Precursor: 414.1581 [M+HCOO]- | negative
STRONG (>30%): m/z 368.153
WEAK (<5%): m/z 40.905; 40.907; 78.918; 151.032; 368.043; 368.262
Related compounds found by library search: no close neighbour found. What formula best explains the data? C19H20FN5O2. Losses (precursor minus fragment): CH2O2 (formic acid from the adduct) to 368.153. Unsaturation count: 12. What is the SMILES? O=C(c1n[nH]c2c1CCCC2)N1CCC(Nc2nc3c(F)cccc3o2)C1. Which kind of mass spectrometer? Orbitrap ID-X. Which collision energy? NCE 15%.
